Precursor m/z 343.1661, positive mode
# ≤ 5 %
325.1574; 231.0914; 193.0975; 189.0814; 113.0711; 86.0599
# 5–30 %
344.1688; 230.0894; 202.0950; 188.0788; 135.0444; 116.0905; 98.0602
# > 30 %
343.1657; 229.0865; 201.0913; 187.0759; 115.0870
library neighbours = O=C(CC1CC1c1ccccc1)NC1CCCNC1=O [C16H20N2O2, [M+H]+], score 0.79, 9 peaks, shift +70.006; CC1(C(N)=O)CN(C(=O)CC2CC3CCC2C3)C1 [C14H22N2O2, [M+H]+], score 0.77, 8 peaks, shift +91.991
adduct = [M+H]+
formula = C19H22N2O4
smiles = COc1ccc(-c2ccc(CCC(=O)N3CCC(C(N)=O)C3)o2)cc1
instrument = Bruker timsTOF Pro 2
collision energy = 20 eV
ccs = 187.0
